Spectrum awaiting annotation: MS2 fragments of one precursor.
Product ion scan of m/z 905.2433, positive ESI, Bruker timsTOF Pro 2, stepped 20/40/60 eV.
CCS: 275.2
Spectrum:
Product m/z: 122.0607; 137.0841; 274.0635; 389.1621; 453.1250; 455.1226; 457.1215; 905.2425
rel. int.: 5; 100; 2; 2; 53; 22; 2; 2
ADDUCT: [2M+H]+
FORMULA: C21H25ClN2O5S
SMILES: COc1ccccc1N(C)S(=O)(=O)c1ccc(Cl)c(C(=O)N2CCCC(CO)C2)c1
